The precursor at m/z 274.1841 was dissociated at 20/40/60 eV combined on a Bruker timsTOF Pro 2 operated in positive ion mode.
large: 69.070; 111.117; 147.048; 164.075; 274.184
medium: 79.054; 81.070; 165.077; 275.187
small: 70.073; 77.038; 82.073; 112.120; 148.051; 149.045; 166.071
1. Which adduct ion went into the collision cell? [M+H]+
2. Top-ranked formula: C14H27NO2S
3. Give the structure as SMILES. CCC1CCCCC1NCC1CCS(=O)(=O)CC1
4. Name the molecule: 4-{[(2-ethylcyclohexyl)amino]methyl}-1lambda6-thiane-1,1-dione
